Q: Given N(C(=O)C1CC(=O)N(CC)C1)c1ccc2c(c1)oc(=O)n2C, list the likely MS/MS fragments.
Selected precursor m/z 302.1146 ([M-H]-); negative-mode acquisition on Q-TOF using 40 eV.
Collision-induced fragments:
(98.061 2) "C5H8NO-" / (120.033 2) "C6H4N2O-" /
(126.057 6) "C6H8NO2-" / (148.028 75) "C7H4N2O2-" /
(163.050 7) "C8H7N2O2-" / (175.015 100) "C8H3N2O3-" /
(202.038 6) "C10H6N2O3-" / (217.063 5) "C11H9N2O3-" /
(302.115 2) "C15H16N3O4-"
Ion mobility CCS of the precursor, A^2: 177.1
